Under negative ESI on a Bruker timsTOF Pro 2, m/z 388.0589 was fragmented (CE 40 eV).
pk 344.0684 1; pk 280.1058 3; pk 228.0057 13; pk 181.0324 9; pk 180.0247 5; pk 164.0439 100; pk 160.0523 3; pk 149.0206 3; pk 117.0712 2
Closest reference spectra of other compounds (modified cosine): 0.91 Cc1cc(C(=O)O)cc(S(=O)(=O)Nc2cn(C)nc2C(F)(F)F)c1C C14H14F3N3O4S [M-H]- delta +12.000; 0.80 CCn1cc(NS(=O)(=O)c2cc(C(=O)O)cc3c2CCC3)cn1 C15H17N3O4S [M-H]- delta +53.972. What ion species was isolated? [M-H]-. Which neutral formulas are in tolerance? C17H12FN3O7 (+0.6 ppm), C10H20N3O9PS (+1.0 ppm), C15H14F3N3O4S (+1.2 ppm), C9H20Cl2F3N5O2S (-1.3 ppm), C15H17F2N3O3S2 (-4.5 ppm); 181 CHNOPSFCl formulas within 10 ppm. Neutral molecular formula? C15H14F3N3O4S. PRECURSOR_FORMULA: C15H13F3N3O4S-. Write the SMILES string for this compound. Cn1cc(NS(=O)(=O)c2cc(C(=O)O)cc3c2CCC3)c(C(F)(F)F)n1.
